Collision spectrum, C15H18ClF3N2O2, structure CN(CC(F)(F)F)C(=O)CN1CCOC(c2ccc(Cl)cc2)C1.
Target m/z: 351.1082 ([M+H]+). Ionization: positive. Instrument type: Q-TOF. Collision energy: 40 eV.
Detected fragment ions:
BIG PEAKS, > 30 %: 126.053 [C4H7F3N+]
MID-SIZE PEAKS, 5–30 %: 131.073 [C9H9N+] / 165.035 / 166.042 [C9H9ClN+] / 174.092 [C11H12NO+] / 175.099 / 180.058 [C10H11ClN+] / 197.090 / 210.069
SMALL PEAKS, ≤ 5 %: 125.016 / 130.066 [C9H8N+] / 139.031 / 144.081 / 164.027
